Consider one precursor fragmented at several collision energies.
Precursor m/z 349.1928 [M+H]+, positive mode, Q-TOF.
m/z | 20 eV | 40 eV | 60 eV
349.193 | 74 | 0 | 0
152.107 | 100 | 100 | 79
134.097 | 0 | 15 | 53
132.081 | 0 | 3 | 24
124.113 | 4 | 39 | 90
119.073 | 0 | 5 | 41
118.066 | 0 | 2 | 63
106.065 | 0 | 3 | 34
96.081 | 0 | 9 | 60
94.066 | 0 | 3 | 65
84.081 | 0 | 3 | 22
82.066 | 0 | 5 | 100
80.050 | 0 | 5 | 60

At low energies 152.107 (C9H14NO+) dominates the spectrum; 82.066 (C5H8N+) does so at high energies.
{"formula": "C19H25FN2O3", "smiles": "CCOC(=O)c1ccc(F)c(C)c1NC(=O)C1CCN(C2CC2)CC1"}
